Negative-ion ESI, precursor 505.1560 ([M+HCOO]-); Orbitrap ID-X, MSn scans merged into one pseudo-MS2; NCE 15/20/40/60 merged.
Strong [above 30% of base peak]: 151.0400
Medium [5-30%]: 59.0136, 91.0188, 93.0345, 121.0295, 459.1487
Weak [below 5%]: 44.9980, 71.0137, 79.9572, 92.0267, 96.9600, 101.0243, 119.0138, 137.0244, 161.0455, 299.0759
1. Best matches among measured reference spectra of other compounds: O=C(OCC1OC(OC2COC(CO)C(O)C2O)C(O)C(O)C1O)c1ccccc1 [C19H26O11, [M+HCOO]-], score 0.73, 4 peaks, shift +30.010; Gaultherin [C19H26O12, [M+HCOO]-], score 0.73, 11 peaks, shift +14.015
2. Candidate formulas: C20H28O12 (-0.6 ppm), C15H25N8O7P (-1.3 ppm), C20H30ClF4O3P (+4.5 ppm); 141 CHNOPSFCl formulas within 5 ppm
3. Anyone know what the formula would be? C20H28O12
4. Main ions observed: 459.1487 C20H27O12-; 151.0400 C8H7O3-; 137.0244 C7H5O3-; 121.0295 C7H5O2-; 119.0138 C7H3O2-; 93.0345 C6H5O-; 91.0188 C6H3O-; 59.0136 C2H3O2-
5. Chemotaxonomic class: Organic oxygen compounds > Organooxygen compounds > Carbohydrates and carbohydrate conjugates
6. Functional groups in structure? ester; alcohol; methoxy; glycoside; benzene ring
7. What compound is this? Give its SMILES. COC(=O)c1ccccc1OC1OC(CO)C(O)C(O)C1OC1OC(C)C(O)C(O)C1O
